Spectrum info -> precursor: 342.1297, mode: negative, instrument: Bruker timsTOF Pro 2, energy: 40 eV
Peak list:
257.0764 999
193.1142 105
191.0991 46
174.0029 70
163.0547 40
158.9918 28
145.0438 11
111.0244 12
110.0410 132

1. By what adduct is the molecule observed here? [M-H]-
2. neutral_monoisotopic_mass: 343.1366
3. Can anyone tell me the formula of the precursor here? C15H21FN3O3S-
4. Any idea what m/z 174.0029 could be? C6H5FNO2S-
5. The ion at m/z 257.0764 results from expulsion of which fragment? C4H7NO
6. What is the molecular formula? C15H22FN3O3S
7. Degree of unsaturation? 6
8. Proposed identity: 3-(3-fluorobenzenesulfonamido)-N-(propan-2-yl)piperidine-1-carboxamide
9. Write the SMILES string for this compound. CC(C)NC(=O)N1CCCC(NS(=O)(=O)c2cccc(F)c2)C1
